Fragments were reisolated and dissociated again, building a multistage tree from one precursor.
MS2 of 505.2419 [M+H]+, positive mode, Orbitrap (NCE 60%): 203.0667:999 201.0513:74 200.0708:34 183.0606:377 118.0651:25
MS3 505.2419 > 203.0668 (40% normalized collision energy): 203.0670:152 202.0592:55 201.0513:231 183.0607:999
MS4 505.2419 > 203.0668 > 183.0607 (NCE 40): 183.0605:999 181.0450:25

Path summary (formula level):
C29H31F2N4O2+ -(C16H22N4O2)-> C13H9F2+ -(FH)-> C13H8F+
Q: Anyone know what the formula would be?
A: C29H30F2N4O2
Q: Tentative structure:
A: NC(CC(=O)N1CCN(C(c2ccc(F)cc2)c2ccc(F)cc2)CC1)C(=O)N1Cc2ccccc2C1
Q: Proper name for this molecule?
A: 1G244
